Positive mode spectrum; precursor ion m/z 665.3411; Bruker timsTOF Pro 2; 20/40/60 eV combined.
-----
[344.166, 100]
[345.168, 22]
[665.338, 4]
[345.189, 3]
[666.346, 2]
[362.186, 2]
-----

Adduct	[2M+Na]+
Formula	C18H27NO2S
